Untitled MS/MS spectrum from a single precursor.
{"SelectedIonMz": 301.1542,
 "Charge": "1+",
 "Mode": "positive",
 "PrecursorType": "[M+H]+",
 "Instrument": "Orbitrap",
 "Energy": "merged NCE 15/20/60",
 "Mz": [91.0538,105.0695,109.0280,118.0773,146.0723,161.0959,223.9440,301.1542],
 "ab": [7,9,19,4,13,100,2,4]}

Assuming [M+H]+, what neutral mass results? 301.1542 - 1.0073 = 300.1469 Da.
16 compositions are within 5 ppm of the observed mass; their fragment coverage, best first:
C17H20N2O3 -1.6 ppm, 98%
C11H21N6O2P +1.9 ppm, 98%
C10H17FN8O2 +3.6 ppm, 98%
C12H21ClN6O +1.3 ppm, 86%
Tie-break: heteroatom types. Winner C17H20N2O3 (-1.6 ppm, RDBE 9); runner-up C11H21N6O2P needs more element kinds.
My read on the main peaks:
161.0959 C11H13O+, loss of C6H8N2O2
146.0723 C10H10O+, loss of C7H11N2O2
118.0773 C9H10+, loss of C8H11N2O3
109.0280 C6H5O2+, loss of C11H16N2O
Matched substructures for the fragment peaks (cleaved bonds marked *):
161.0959 *C(=O)c1ccc(C(C)(C)C)cc1
109.0280 *C(=O)c1ccoc1C
Conclusion: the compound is Cc1occc1C(=O)NNC(=O)c1ccc(C(C)(C)C)cc1, formula C17H20N2O3.
